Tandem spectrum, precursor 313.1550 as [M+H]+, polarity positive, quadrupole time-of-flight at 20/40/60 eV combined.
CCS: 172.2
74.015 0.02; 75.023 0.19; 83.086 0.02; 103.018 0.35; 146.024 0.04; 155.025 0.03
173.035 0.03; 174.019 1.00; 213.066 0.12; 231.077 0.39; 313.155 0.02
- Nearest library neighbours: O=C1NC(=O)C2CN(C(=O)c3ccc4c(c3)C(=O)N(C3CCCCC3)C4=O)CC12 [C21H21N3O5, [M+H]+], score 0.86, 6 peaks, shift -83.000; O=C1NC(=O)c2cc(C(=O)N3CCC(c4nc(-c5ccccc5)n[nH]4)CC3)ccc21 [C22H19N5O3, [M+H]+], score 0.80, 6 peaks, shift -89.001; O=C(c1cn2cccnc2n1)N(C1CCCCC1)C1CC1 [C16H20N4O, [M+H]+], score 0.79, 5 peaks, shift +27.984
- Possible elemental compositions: C18H20N2O3 (+1.1 ppm), C11H26ClN4O2P (-1.5 ppm), C14H24F3O2P (+3.6 ppm), C10H25ClN6OS (-7.0 ppm); 37 CHNOPSFCl formulas within 10 ppm
- Anyone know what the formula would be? C18H20N2O3
- Which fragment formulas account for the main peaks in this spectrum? 231.077 C12H11N2O3+, 213.066 C12H9N2O2+, 174.019 C9H4NO3+, 173.035 C9H5N2O2+, 146.024 C8H4NO2+, 103.018 C7H3O+, 75.023 C6H3+
- Proposed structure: O=C1NC(=O)c2c1cccc2C(=O)N(C1CCCCC1)C1CC1
